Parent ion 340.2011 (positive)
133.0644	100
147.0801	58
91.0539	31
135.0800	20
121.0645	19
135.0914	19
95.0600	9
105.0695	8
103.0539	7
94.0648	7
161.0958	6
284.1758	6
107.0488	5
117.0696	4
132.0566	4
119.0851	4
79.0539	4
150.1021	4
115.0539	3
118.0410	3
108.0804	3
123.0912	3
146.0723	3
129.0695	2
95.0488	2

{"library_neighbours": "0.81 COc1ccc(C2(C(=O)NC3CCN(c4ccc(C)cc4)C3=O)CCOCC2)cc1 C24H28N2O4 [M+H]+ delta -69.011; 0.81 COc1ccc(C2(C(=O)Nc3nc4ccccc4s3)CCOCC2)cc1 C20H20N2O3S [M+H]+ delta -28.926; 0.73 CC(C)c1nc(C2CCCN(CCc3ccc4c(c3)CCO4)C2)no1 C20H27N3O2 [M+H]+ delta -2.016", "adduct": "[M+H]+", "candidate_formulas": "C10H23F2N9O2 (-1.3 ppm), C20H25N3O2 (-2.5 ppm), C14H30ClN3O4 (+3.9 ppm); 14 CHNOPSFCl formulas within 5 ppm", "formula": "C20H25N3O2", "smiles": "N1(C(=O)C2(c3ccc(OC)cc3)CCC2)CCC(c2cnn(C)c2)C1", "instrument": "Orbitrap ID-X", "collision_energy": "NCE 60%"}
